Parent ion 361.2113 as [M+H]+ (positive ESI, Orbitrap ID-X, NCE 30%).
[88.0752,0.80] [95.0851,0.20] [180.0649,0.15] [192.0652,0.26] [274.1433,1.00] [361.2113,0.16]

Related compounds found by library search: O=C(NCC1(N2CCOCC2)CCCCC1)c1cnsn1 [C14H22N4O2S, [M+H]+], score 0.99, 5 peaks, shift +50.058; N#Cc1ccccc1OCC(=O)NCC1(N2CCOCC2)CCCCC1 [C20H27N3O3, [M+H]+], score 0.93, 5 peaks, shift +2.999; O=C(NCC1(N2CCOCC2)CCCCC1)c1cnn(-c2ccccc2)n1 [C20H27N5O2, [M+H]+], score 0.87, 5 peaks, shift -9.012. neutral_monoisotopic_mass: 360.2049. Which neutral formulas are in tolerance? C14H29N6O3P (+0.4 ppm), C15H28F4N2O3 (+1.2 ppm), C13H25FN8O3 (+1.8 ppm), C20H28N2O4 (-2.5 ppm), C11H30FN6O4P (-2.8 ppm); 19 CHNOPSFCl formulas within 5 ppm. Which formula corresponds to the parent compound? C20H28N2O4. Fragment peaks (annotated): 274.1433 C16H20NO3+; 192.0652 C10H10NO3+; 180.0649 C9H10NO3+; 95.0851 C7H11+; 88.0752 C4H10NO+. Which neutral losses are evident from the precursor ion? C4H9NO (morpholine) to 274.1433. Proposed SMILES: O=C(NCC1(N2CCOCC2)CCCCC1)C1COc2ccccc2O1. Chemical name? N-{[1-(morpholin-4-yl)cyclohexyl]methyl}-2,3-dihydro-1,4-benzodioxine-2-carboxamide.
